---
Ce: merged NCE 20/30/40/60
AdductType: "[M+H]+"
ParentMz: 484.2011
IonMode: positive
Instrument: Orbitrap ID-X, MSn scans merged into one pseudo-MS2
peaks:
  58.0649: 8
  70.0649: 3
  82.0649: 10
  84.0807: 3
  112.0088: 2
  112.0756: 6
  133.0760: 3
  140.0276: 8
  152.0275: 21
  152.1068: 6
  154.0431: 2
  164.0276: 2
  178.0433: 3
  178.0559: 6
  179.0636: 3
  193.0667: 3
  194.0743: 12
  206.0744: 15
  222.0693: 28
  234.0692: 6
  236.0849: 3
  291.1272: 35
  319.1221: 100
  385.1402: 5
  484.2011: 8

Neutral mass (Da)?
483.1940
Possible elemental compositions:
C24H29N5O4S (-0.4 ppm), C12H29F3N9O6P (+1.6 ppm), C23H27FN7O2P (-2.0 ppm), C14H36ClFN7O4PS (-4.4 ppm); 127 CHNOPSFCl formulas within 5 ppm
Neutral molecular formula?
C24H29N5O4S
Rings/DBs:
13
What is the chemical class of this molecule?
Benzoic acids and derivatives
In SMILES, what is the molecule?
CCOC(=O)c1ccc(NC(=O)CSc2cc(N3CCC(C(=O)NC4CC4)CC3)ncn2)cc1
Chemical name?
ETHYL 4-[2-({6-[4-(CYCLOPROPYLCARBAMOYL)PIPERIDIN-1-YL]PYRIMIDIN-4-YL}SULFANYL)ACETAMIDO]BENZOATE
